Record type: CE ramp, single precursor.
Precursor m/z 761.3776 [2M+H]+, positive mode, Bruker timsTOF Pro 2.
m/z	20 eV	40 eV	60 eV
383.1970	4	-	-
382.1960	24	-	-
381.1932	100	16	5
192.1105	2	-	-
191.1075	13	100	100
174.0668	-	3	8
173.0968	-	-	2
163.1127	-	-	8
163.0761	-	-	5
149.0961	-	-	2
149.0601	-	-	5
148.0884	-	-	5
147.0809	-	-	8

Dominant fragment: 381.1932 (C21H25N4O3+) at low energy, 191.1075 (C12H15O2+) at high energy.
Q: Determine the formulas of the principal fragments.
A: 381.1932 C21H25N4O3+; 191.1075 C12H15O2+
Q: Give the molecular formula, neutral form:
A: C21H24N4O3
Q: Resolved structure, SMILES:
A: CCOc1cc2c(cc1CNC(=O)c1ccc3c(c1)nnn3CC)OC(C)C2
